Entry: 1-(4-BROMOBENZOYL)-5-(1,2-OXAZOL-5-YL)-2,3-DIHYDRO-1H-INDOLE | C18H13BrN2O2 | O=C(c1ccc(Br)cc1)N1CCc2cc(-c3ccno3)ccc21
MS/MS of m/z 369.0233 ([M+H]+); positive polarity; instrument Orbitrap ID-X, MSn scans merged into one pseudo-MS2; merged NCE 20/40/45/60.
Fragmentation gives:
dominant [over 30%]: 76.0306 [C6H4+] 182.9439 [C7H4BrO+] 182.9550. intermediate [5 to 30%]: 75.0228 [C6H3+] 94.0412 154.9490 [C6H4Br+] 172.9596 369.0231 [C18H14BrN2O2+]. minor [up to 5%]: 50.0151.
